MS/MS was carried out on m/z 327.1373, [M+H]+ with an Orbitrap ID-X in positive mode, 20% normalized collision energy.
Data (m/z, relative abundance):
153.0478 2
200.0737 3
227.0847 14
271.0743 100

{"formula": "C15H22N2O4S", "groups": "ester; carbamate; thiazole", "smiles": "CCOC(=O)C1CCc2nc(NC(=O)OC(C)(C)C)sc2C1"}
